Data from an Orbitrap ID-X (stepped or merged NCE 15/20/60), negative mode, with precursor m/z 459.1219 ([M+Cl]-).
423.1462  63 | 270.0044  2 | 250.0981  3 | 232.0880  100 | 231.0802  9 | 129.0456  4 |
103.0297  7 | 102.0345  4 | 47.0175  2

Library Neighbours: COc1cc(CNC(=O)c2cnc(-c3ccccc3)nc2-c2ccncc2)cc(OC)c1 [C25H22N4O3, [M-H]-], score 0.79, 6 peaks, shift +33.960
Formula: C25H20N4O3
Neutral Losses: ClH (hydrogen chloride) to 423.1462
Name: ETHYL 3-[2-PHENYL-4-(PYRIDIN-4-YL)PYRIMIDINE-5-AMIDO]BENZOATE
Smiles: CCOC(=O)c1cccc(NC(=O)c2cnc(-c3ccccc3)nc2-c2ccncc2)c1
